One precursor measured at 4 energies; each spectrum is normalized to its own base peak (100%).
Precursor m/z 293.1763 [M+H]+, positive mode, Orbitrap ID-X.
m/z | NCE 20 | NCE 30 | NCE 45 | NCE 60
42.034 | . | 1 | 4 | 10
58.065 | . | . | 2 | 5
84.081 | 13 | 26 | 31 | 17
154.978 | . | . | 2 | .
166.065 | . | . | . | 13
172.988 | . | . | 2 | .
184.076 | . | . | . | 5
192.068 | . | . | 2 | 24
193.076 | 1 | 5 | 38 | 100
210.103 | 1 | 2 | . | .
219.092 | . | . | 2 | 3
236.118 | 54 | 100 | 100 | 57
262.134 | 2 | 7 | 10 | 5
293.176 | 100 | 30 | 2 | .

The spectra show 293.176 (C18H21N4+) as the strongest signal at low energy, with 193.076 (C13H9N2+) taking its place at high energy.
Determine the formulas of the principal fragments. 236.118 C15H14N3+, 193.076 C13H9N2+, 192.068 C13H8N2+, 166.065 C12H8N+, 84.081 C5H10N+. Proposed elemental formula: C18H20N4. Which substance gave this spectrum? Deschloroclozapine. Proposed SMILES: CN1CCN(C2=Nc3ccccc3Nc3ccccc32)CC1.
